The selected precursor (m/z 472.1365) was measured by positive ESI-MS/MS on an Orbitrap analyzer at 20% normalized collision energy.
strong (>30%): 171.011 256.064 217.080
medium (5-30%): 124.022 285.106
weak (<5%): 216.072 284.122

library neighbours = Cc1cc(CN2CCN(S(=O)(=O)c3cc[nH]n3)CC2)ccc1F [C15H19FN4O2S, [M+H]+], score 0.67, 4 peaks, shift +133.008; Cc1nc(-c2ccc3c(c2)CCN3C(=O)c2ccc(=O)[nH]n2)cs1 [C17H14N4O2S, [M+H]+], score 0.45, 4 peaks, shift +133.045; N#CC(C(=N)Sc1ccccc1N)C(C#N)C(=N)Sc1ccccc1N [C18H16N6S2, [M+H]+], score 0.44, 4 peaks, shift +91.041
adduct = [M+H]+
candidate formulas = C12H23Cl2F4N9O2 (+0.9 ppm), C23H25N3O4S2 (+1.2 ppm), C19H25ClF3NO7 (+4.4 ppm); 156 CHNOPSFCl formulas within 5 ppm
formula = C23H25N3O4S2
fragments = 256.064 C11H14NO4S+; 217.080 C12H13N2S+; 171.011 C7H7O3S+
smiles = COc1ccc(S(=O)(=O)NCCCC(=O)Nc2ccc(Sc3ccc(N)cc3)cc2)cc1
name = BI-6C9
